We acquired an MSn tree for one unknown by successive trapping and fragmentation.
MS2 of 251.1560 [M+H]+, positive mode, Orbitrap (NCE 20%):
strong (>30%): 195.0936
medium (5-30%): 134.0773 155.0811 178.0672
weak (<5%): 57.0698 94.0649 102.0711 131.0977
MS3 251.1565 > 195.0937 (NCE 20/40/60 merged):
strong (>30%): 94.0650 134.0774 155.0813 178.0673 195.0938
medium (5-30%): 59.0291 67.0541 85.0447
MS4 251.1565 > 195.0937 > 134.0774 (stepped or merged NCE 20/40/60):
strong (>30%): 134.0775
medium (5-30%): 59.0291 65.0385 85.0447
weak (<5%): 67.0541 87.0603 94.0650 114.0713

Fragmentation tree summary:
C11H21F2N2O2+ -(C4H8)-> C7H13F2N2O2+ -(CH3NO2)-> C6H10F2N+
Formula	C11H20F2N2O2
Name	TERT-BUTYL 4-(AMINOMETHYL)-3,3-DIFLUOROPIPERIDINE-1-CARBOXYLATE
Smiles	C1CC(CN)C(F)(F)CN1C(=O)OC(C)(C)C
